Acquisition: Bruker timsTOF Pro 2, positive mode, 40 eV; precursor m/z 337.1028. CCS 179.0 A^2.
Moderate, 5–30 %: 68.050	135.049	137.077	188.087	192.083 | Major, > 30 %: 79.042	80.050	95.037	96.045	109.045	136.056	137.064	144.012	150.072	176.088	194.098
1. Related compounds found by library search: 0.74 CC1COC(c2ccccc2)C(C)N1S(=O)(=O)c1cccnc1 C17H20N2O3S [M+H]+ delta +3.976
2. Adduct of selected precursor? [M+H]+
3. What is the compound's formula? C16H17FN2O3S
4. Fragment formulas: 194.098 C11H13FNO+; 109.045 C7H6F+; 80.050 C5H6N+
5. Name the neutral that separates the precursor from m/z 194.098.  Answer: C5H5NO2S
6. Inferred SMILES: CC1CN(S(=O)(=O)c2cccnc2)CC(c2ccc(F)cc2)O1
